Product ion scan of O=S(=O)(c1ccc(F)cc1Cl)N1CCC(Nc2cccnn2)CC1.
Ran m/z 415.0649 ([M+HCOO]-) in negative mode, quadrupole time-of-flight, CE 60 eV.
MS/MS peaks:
productMz = [77.9644, 93.0464, 94.0406, 107.0592, 120.0562, 128.9908, 144.9864, 146.0728, 148.0874, 177.1135, 178.0236, 207.9642]
y = [4, 13, 100, 10, 83, 75, 13, 37, 13, 69, 4, 11]
ion = ["NO2S-", "C5H5N2-", "C4H4N3-", "", "C6H6N3-", "C6H3ClF-", "", "C8H8N3-", "C8H10N3-", "", "", "C6H4ClFNO2S-"]
